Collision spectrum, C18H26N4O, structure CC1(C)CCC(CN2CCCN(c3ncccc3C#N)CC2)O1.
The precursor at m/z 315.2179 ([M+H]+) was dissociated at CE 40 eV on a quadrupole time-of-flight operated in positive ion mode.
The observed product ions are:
>30%: 132.056 [C7H6N3+],160.087 [C9H10N3+],172.087 [C10H10N3+]
5-30%: 95.085 [C7H11+],96.080 [C6H10N+],146.072 [C8H8N3+],170.155 [C10H20NO+],315.217 [C18H27N4O+]
Ion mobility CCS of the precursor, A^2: 171.9
